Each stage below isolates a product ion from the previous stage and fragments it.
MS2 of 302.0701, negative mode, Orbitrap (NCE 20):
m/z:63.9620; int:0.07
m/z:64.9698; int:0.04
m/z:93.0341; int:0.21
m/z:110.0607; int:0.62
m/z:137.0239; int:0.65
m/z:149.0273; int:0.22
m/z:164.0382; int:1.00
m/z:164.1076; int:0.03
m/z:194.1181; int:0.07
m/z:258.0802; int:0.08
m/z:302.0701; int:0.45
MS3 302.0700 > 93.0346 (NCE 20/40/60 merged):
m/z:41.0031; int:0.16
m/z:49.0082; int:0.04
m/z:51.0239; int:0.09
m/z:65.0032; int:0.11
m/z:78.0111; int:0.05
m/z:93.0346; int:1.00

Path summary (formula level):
C12H16NO6S- -(C6H11NO5S)-> C6H5O-
Precursor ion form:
[M-H]-
Anyone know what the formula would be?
C12H17NO6S
Give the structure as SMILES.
S(=O)(=O)(CC1CCCO1)NCc1cc(C(=O)O)c(C)o1
